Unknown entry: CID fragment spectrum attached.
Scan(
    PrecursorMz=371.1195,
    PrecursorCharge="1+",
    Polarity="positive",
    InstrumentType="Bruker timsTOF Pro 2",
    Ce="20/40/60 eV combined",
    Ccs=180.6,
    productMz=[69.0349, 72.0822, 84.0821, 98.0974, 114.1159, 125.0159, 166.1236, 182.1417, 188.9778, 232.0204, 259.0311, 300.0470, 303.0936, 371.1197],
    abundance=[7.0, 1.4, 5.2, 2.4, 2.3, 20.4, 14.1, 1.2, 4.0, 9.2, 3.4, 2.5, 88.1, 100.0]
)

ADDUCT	[M+H]+
NEUTRAL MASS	370.1118
PRECURSOR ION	C17H24ClN2O3S+
FRAGMENTS	303.0936 C13H20ClN2O2S+; 259.0311 C10H12ClN2O2S+; 232.0204 C9H11ClNO2S+; 188.9778 C7H6ClO2S+; 166.1236 C10H16NO+; 125.0159 C7H6Cl+; 84.0821 C5H10N+; 69.0349 C4H5O+
DIAGNOSTIC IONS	125.0159 = chlorobenzyl
FORMULA	C17H23ClN2O3S
RDBE	7
GROUPS	amide; sulfonamide; benzene ring; piperazine; aryl chloride
SMILES	Cc1c(Cl)cccc1S(=O)(=O)N1CCN(C(=O)C2CC2)CC1(C)C
